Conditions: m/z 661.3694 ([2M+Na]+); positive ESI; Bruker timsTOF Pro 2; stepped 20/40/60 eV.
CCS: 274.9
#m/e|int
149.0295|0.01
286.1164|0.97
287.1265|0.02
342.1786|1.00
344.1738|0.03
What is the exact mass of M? 319.1896. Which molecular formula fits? C17H25N3O3. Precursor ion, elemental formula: C34H50N6NaO6+. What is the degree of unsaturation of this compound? 7. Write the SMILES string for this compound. n1c(C(=O)N2CC3CCCC3(C(=O)OC(C)(C)C)C2)c[nH]c1C. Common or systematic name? tert-butyl (3aS,6aR)-2-(2-methyl-1H-imidazole-4-carbonyl)-octahydrocyclopenta[c]pyrrole-3a-carboxylate.
